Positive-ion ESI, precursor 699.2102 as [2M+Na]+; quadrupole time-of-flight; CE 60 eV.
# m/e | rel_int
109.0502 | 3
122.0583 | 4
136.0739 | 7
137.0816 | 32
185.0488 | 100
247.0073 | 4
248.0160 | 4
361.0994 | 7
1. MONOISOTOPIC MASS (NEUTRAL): 338.1100
2. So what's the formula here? C16H19FN2O3S
3. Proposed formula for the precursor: C32H38F2N4NaO6S2+
4. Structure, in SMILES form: C(CC)NC(=O)C(C)S(=O)Cc1coc(-c2ccc(F)cc2)n1
